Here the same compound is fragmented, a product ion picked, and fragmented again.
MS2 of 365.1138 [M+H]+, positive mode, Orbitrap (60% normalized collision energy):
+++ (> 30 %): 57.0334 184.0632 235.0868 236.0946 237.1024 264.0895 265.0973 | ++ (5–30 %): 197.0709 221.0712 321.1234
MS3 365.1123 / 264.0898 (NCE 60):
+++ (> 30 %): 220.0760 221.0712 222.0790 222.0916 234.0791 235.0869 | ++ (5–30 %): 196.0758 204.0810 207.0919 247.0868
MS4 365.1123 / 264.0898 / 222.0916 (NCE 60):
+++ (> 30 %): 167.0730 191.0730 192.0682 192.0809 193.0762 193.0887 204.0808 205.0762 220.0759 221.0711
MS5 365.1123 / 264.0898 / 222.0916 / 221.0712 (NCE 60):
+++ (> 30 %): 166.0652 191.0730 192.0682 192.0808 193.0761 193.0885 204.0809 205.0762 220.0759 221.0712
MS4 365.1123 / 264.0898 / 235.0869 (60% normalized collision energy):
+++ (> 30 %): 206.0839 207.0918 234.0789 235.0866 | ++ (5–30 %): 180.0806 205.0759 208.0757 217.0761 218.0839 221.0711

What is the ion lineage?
C20H17N2O5+, minus C4H5O3 gives C16H12N2O2+, minus CNO gives C15H12NO+
C20H17N2O5+, minus C4H5O3 gives C16H12N2O2+, minus CHO gives C15H11N2O+
Give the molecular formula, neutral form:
C20H16N2O5
Which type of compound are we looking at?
Alkaloids and derivatives > Camptothecins
Q: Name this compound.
10-Hydroxycamptothecin
What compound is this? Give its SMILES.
Oc1cccc2nc3c(cc12)Cn1c-3cc2c(c1=O)COC(=O)C2(O)CC
